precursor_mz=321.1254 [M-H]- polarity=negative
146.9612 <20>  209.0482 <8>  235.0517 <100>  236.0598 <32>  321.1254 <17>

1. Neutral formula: C19H18N2O3
2. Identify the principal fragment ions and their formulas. 236.0598 C14H8N2O2-; 235.0517 C14H7N2O2-; 209.0482 C13H7NO2-
3. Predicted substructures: amide; nitrile; benzene ring
4. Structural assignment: C1(COc2ccc(C(=O)Nc3ccccc3C#N)cc2)CCCO1
5. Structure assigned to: N-(2-cyanophenyl)-4-(tetrahydro-2-furanylmethoxy)benzamide
6. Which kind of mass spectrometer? Orbitrap ID-X
7. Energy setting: NCE 45
